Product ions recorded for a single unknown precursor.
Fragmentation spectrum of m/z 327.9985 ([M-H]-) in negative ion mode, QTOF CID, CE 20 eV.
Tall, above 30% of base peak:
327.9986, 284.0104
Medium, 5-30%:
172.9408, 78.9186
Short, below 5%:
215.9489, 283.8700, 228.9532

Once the [M-H]- adduct is accounted for, M = 327.9985 + 1.0073 = 329.0058 Da.
The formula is C13H13BrFNO3 (-1.5 ppm, RDBE 7).
Observed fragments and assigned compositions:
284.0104 C12H12BrFNO-, loss of carbon dioxide (CO2)
172.9408 C6H3BrF-, loss of C7H9NO3
78.9186 Br-, loss of C13H12FNO3; bromide
Substructure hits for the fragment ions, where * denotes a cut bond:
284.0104 *C1(C)CCN(C(=O)c2cc(F)cc(Br)c2)C1
172.9408 *c1cc(F)cc(Br)c1
In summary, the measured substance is CC1(C(=O)O)CCN(C(=O)c2cc(F)cc(Br)c2)C1, of composition C13H13BrFNO3.
